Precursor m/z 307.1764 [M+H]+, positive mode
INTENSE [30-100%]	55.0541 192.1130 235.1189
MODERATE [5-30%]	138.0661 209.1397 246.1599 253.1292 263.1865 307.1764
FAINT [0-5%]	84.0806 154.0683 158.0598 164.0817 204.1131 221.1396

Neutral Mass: 306.1692
Formula: C15H22N4O3
Smiles: Cc1cc(=O)[nH]c(N2CCCC(NC(=O)OCC3CC3)C2)n1
Instrument: Orbitrap ID-X
Collision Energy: NCE 30
